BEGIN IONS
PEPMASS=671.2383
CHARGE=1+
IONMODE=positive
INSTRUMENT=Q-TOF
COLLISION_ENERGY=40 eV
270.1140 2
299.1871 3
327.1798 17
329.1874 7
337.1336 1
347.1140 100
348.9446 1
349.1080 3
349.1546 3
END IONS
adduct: [2M+Na]+
neutral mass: 324.1241
formula: C16H21ClN2O3
